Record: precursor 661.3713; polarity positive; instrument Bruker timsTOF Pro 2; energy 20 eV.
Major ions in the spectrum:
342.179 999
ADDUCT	[2M+Na]+
NEUTRAL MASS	319.1896
FORMULA	C17H25N3O3
RDBE	7
